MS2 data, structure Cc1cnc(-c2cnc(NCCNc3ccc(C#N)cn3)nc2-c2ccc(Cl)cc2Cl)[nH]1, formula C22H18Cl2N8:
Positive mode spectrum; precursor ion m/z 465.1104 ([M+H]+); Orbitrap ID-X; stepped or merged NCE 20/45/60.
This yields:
       MZ  height %       ion
-----------------------------
 146.0712       100   C8H8N3+
 310.0864        20
 284.0706        16 C14H11ClN5+
 465.1106        15 C22H19Cl2N8+
 119.0602        11   C7H7N2+
 320.0474         7 C14H12Cl2N5+
 283.0751         6 C15H12ClN4+
 269.0593         5 C14H10ClN4+
 116.0493         4
 121.0395         4
 257.0593         4
 242.0484         3
